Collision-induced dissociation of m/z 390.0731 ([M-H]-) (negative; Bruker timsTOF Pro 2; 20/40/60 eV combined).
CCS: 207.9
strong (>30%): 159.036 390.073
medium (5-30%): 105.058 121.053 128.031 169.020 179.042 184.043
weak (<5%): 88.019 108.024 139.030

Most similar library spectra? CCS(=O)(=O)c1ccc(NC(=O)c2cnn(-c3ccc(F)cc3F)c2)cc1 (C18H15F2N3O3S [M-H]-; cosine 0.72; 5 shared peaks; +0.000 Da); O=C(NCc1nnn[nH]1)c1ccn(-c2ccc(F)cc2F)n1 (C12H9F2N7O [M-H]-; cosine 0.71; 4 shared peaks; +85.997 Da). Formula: C18H15F2N3O3S. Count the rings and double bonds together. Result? 12. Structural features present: amide; sulfone; benzene ring; pyrazole; aryl fluoride. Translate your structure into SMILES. c1nn(-c2ccc(F)cc2F)cc1C(=O)Nc1ccc(S(C)(=O)=O)cc1C.
